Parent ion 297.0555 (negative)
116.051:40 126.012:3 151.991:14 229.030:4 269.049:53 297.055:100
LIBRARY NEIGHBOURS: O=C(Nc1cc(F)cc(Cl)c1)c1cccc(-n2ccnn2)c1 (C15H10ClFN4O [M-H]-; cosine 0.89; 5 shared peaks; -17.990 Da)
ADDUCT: [M-H]-
NEUTRAL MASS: 298.0621
CANDIDATE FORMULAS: C15H11ClN4O (+2.1 ppm), C14H16Cl2N2O (-4.0 ppm), C13H7FN6O2 (+4.4 ppm), C14H12F2O5 (-8.4 ppm), C10H8F6N4 (-8.5 ppm); 64 CHNOPSFCl formulas within 10 ppm
FORMULA: C15H11ClN4O
FRAGMENTS: 151.991 C7H3ClNO-
SMILES: O=C(Nc1ccc(Cl)cc1)c1ccc(-n2ccnn2)cc1
NAME: N-(4-chlorophenyl)-4-(1H-1,2,3-triazol-1-yl)benzamide
INSTRUMENT: Bruker timsTOF Pro 2
COLLISION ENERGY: stepped 20/40/60 eV
CCS: 169.8
